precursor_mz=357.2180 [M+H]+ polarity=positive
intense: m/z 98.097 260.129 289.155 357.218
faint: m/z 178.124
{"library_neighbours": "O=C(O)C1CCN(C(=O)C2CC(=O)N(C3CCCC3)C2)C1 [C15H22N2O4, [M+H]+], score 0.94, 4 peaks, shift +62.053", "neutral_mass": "356.2100", "candidate_formulas": "C14H34ClN4O2P (-0.2 ppm), C21H28N2O3 (+2.1 ppm), C13H33ClN6OS (-5.0 ppm); 41 CHNOPSFCl formulas within 10 ppm", "formula": "C21H28N2O3", "smiles": "c1cc(O)ccc1C1CCN(C(=O)C2CC(=O)N(C3CCCC3)C2)CC1", "instrument": "Bruker timsTOF Pro 2", "collision_energy": "20 eV", "ccs": "182.9"}
